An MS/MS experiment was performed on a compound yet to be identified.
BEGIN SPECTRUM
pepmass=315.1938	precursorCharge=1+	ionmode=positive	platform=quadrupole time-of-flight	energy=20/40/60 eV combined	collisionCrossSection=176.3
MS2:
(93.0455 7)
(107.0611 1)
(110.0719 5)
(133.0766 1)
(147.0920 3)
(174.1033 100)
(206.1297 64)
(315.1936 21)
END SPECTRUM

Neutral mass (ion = [M+H]+): 315.1938 - 1.0073 = 314.1865 Da.
Tolerance 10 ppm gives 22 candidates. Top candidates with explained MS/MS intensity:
C13H23FN6O2 -0.4 ppm, 100%
C16H22N6O +3.2 ppm, 100%
C20H26O3 -5.3 ppm, 93%
Tie-break: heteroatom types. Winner C16H22N6O (+3.2 ppm, RDBE 9); runner-up C13H23FN6O2 needs more element kinds.
Peak-by-peak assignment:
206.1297 C11H16N3O+, loss of C5H7N3
174.1033 C10H12N3+, loss of C6H11N3O
147.0920 C9H11N2+, loss of C7H12N4O
110.0719 C5H8N3+, loss of C11H15N3O
93.0455 C5H5N2+, loss of C11H18N4O
Possible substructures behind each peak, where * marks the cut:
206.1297 *C1CC(OC)CN1c1ncc(C)c(C)n1
174.1033 *C1CC(*)N(c2ncc(C)c(C)n2)C1
110.0719 *c1nnc2n1CCC2
Our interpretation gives 2-[(2S,4R)-4-methoxy-2-{5H,6H,7H-pyrrolo[2,1-c][1,2,4]triazol-3-yl}pyrrolidin-1-yl]-4,5-dimethylpyrimidine (C16H22N6O): COC1CC(c2nnc3n2CCC3)N(c2ncc(C)c(C)n2)C1
